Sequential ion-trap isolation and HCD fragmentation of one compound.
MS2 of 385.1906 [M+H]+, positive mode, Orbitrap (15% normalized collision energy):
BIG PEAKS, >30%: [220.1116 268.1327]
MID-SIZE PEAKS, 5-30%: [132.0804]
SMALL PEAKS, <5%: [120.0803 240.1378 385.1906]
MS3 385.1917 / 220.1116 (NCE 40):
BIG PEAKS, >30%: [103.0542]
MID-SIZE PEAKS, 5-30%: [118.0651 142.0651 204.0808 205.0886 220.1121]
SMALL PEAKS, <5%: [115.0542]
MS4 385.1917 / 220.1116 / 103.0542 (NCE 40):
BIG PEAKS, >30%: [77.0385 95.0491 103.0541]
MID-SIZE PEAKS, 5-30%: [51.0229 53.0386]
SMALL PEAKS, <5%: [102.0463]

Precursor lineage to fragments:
C25H25N2O2+, minus C9H11NO2 gives C16H14N+, minus C8H7N gives C8H7+
Elemental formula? C25H24N2O2
Which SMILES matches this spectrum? Cc1ccc(OCC(=O)NCC(c2ccccc2)c2c[nH]c3ccccc23)cc1
Compound: N-[2-(1H-indol-3-yl)-2-phenylethyl]-2-(4-methylphenoxy)acetamide
